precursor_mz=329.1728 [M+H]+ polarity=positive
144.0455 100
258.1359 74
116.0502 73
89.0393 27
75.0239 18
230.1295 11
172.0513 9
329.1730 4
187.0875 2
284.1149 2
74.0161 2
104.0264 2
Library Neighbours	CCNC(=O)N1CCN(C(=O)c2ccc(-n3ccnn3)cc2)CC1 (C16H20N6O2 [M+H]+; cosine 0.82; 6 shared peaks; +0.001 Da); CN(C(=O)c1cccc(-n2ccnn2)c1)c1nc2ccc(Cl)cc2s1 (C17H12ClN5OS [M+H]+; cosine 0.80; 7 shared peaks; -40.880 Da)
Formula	C16H20N6O2
Smiles	CCNC(=O)N1CCN(C(=O)c2cccc(-n3ccnn3)c2)CC1
Instrument	Bruker timsTOF Pro 2
Collision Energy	stepped 20/40/60 eV
Ccs	169.5
